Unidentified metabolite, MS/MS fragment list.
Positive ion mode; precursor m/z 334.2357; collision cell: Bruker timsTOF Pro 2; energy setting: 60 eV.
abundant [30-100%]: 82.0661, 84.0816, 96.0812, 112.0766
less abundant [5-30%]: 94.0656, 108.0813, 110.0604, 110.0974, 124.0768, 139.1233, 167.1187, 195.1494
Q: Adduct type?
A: [M+H]+
Q: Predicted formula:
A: C16H27N7O
Q: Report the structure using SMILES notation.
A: CN1CCC(C(=O)N2CCC3(CCN(Cc4nnn(C)n4)C3)C2)C1
Q: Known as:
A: 2-[(2-methyl-2H-1,2,3,4-tetrazol-5-yl)methyl]-7-(1-methylpyrrolidine-3-carbonyl)-2,7-diazaspiro[4.4]nonane
